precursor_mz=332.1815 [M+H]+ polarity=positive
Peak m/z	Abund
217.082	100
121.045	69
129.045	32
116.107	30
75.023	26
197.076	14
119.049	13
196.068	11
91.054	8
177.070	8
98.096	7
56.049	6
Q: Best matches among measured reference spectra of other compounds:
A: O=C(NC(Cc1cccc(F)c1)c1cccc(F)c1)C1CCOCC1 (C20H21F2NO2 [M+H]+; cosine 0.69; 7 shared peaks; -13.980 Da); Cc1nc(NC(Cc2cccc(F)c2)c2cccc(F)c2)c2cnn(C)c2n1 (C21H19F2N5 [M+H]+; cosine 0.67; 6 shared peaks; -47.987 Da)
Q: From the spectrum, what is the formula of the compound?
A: C20H23F2NO
Q: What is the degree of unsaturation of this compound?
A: 9
Q: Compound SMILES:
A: CC(OCCN1CCCC1)(c1ccc(F)cc1)c1ccc(F)cc1
Q: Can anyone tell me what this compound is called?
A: 1-{2-[1,1-bis(4-fluorophenyl)ethoxy]ethyl}pyrrolidine
Q: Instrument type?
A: Orbitrap ID-X, MSn scans merged into one pseudo-MS2
Q: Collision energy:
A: NCE 15/20/40/60 merged
